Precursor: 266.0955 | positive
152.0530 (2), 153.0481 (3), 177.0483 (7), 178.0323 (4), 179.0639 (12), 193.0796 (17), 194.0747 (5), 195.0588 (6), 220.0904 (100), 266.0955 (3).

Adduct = [M+H]+
Neutral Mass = 265.0885
Candidate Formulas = C12H15N3O2S (-1.0 ppm), C6H14F3N3O5 (-1.3 ppm), C10H9F2N7 (-2.0 ppm), C14H16ClNO2 (+4.8 ppm); 11 CHNOPSFCl formulas within 5 ppm
Formula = C12H15N3O2S
Rdbe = 7
Smiles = n1c(C)nc(NC(C)C(=O)O)c2c(C)c(C)sc12
Instrument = Orbitrap ID-X
Collision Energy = NCE 45%
